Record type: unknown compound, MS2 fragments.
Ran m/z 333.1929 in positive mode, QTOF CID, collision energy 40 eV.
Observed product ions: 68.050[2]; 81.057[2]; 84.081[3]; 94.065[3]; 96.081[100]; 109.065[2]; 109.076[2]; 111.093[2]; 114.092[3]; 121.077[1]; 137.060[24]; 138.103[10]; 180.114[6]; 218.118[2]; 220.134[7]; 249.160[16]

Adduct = [M+H]+
Neutral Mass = 332.1848
Precursor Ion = C17H25N4O3+
Fragments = 249.160 C14H21N2O2+, 220.134 C13H18NO2+, 138.103 C7H12N3+, 137.060 C8H9O2+, 96.081 C6H10N+
Diagnostic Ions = 84.081 = tetrahydropyridinium (piperidine type)
Formula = C17H24N4O3
Rdbe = 8
Groups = amide; tertiary amine; piperidine; furan
Smiles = n1c(CN2CCCC(NC(=O)c3occc3C(C)C)C2)noc1C
